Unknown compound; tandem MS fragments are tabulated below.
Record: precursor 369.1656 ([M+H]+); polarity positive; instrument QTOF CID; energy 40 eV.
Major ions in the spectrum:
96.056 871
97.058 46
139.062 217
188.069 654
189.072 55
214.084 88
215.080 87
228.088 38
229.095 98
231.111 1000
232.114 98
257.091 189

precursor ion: C16H20F3N6O+
formula: C16H19F3N6O
rdbe: 9
groups: aniline nitrogen; urea; benzene ring; piperazine; trifluoromethyl
smiles: Cn1cnc(CNC(=O)N2CCN(c3cccc(C(F)(F)F)c3)CC2)n1
